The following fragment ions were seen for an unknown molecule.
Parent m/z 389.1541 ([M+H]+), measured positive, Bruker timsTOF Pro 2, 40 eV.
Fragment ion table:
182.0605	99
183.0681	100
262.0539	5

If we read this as [M+H]+, the neutral should be 389.1541 - 1.0073 = 388.1468 Da.
Mass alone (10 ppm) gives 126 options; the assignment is C20H24N2O4S, error +3.0 ppm, RDBE 10.
My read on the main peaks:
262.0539 C13H12NO3S+, loss of C7H13NO
182.0605 C12H8NO+, loss of C8H17NO3S
Fragment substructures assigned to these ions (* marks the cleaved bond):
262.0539 *Cc1cccnc1Oc1cccc(S(C)(=O)=O)c1
182.0605 *Cc1cccnc1Oc1cccc(*)c1
Identified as N-{[2-(3-methanesulfonylphenoxy)pyridin-3-yl]methyl}-5-oxaspiro[3.4]octan-7-amine (C20H24N2O4S); SMILES: CS(=O)(=O)c1cccc(Oc2ncccc2CNC2COC3(CCC3)C2)c1
